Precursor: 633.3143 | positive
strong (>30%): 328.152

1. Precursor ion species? [2M+Na]+
2. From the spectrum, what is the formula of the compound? C17H23NO4
3. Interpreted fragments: 328.152 C17H23NNaO4+
4. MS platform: Bruker timsTOF Pro 2
5. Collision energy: 20/40/60 eV combined
6. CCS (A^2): 248.3
